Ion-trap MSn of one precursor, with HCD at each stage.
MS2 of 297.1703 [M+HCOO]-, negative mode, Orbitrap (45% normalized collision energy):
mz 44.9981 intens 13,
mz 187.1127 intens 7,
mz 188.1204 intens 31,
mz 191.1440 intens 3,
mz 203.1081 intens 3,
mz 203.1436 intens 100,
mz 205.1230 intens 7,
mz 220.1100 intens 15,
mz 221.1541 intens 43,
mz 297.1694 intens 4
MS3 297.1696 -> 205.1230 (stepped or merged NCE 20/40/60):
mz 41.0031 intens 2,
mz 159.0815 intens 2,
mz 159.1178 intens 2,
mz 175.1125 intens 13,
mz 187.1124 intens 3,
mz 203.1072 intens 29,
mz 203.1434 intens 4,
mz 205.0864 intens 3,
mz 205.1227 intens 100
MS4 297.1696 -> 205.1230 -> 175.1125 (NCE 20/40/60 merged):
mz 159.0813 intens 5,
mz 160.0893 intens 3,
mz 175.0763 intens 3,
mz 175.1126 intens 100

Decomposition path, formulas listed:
C16H25O5- -(C3H8O3)-> C13H17O2- -(CH2O)-> C12H15O-
Question: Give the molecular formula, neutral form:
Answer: C15H24O3
Question: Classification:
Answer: Organic oxygen compounds > Organooxygen compounds > Carbonyl compounds
Question: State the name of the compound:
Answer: 2alpha,11-dihydroxy-6-oxodrim-7-ene
Question: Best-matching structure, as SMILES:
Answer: CC1=CC(=O)C2C(C)(C)CC(O)CC2(C)C1CO
